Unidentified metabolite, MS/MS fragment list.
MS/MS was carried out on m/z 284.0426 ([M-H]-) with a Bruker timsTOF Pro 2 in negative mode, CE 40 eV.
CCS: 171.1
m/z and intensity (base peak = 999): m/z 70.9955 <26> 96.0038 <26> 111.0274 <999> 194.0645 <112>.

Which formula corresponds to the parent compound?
C12H15NO3S2
Write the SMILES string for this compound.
Cc1cc(C(=O)NC2(C(=O)O)CCSC2)sc1C
